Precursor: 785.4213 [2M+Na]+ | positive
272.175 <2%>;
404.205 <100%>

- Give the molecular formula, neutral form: C21H27N5O2
- Total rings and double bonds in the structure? 11
- Assigned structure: O=C1C(N2CCN(Cc3nnc(C4CC4)o3)CC2)CCCN1c1ccccc1
- Which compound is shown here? 3-{4-[(5-cyclopropyl-1,3,4-oxadiazol-2-yl)methyl]piperazin-1-yl}-1-phenylpiperidin-2-one
- Instrument: Bruker timsTOF Pro 2
- Collision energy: 20/40/60 eV combined
- CCS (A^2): 267.7
